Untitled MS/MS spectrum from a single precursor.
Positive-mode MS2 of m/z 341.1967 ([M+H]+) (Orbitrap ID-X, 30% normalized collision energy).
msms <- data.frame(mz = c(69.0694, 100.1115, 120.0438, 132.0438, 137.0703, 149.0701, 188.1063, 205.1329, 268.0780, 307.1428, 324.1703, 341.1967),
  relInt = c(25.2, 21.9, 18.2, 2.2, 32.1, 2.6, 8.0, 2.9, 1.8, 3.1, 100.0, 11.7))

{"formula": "C19H24N4O2", "smiles": "N=C(N)c1ccc(OCCCCCOc2ccc(C(=N)N)cc2)cc1", "name": "pentamidine"}
